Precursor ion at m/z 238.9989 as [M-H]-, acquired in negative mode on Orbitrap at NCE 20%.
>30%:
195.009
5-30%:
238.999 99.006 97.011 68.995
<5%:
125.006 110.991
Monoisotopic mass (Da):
240.0068
Formula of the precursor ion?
C8H6F3O3S-
Identify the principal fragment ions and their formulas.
195.009 C7H6F3OS-, 99.006 C2H2F3O-, 97.011 C5H5S-
Which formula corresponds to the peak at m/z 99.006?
C2H2F3O-
Which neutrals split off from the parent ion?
CO2 (carbon dioxide) to 195.009
Q: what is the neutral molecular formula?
C8H7F3O3S
Ring/double-bond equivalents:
4
What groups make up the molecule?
carboxylic acid; thiophene; trifluoromethyl
What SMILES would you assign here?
O=C(O)c1ccc(COCC(F)(F)F)s1
